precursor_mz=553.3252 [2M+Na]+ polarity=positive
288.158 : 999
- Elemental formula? C15H23NO3
- Major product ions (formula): 288.158 C15H23NNaO3+
- Instrument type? Bruker timsTOF Pro 2
- Energy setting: 20 eV
- Collision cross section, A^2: 241.4
